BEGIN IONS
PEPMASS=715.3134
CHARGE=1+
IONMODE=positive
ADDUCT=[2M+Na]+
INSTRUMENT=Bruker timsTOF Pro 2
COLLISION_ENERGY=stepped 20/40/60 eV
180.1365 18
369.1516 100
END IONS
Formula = C15H21F3N4O2
Smiles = CC(O)CN(C(=O)Nc1ccc(C(F)(F)F)nn1)C1CCCCC1
